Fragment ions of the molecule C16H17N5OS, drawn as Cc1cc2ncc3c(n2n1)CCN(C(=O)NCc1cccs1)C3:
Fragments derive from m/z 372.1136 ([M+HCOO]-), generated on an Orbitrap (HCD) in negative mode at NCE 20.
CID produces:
strong (>30%): 44.9977 326.1069 [C16H16N5OS-]
medium (5-30%): 187.0980 [C10H11N4-]
